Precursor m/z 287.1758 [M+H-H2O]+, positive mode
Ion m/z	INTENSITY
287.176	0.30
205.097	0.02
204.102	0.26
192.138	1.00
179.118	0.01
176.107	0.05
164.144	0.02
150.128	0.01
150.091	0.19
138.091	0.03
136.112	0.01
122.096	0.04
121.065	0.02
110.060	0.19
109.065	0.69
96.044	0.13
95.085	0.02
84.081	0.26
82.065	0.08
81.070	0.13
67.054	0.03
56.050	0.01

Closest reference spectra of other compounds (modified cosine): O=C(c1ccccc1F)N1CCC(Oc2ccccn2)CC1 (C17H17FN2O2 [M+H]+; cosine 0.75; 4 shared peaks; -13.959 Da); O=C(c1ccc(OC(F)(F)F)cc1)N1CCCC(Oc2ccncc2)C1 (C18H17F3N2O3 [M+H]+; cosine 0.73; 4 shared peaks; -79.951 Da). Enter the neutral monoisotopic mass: 304.1787. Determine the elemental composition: C17H24N2O3. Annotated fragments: 192.138 C12H18NO+, 109.065 C7H9O+, 84.081 C5H10N+. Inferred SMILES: CC(O)(CC(=O)N1CCC(Oc2ccccn2)CC1)C1CC1. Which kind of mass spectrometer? Orbitrap ID-X. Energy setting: NCE 20%.
